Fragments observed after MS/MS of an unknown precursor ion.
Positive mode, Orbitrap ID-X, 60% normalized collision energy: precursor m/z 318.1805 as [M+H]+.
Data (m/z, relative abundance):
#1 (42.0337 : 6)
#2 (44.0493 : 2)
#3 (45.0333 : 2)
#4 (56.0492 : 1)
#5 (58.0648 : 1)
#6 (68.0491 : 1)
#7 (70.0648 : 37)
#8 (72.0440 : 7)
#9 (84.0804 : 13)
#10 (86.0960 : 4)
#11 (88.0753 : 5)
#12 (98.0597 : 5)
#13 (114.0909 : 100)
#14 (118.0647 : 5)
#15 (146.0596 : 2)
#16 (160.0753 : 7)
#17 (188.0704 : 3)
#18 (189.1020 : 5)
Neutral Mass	317.1739
Fragments	160.0753 C10H10NO+, 118.0647 C8H8N+, 114.0909 C6H12NO+, 88.0753 C4H10NO+, 84.0804 C5H10N+, 72.0440 C3H6NO+, 70.0648 C4H8N+, 42.0337 C2H4N+
Formula	C17H23N3O3
Rdbe	8
Smiles	Cc1ccc(N2C(=O)CC(NCCN3CCOCC3)C2=O)cc1
Name	1-(4-methylphenyl)-3-{[2-(4-morpholinyl)ethyl]amino}-2,5-pyrrolidinedione
